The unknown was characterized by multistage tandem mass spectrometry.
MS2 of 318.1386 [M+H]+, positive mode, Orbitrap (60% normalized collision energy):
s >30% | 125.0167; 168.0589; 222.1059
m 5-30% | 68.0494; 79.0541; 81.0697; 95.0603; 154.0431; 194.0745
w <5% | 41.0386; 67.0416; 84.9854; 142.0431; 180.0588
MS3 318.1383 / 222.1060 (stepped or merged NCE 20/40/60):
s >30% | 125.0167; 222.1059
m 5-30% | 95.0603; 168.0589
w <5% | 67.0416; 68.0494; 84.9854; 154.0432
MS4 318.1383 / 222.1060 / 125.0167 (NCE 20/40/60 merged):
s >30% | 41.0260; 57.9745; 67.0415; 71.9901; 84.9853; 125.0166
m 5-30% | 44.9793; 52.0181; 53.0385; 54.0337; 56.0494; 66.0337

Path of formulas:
C15H20N5OS+, minus C4H4N2O gives C11H16N3S+, minus C6H11N gives C5H5N2S+
So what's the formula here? C15H19N5OS
Structure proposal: n1cccnc1OCC1CCCN(c2nnc(C3CC3)s2)C1
